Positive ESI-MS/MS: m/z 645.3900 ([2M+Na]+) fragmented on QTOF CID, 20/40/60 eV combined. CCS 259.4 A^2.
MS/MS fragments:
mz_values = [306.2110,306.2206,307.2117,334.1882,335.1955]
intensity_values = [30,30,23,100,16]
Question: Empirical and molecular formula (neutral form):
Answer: C19H25N3O
Question: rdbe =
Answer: 9
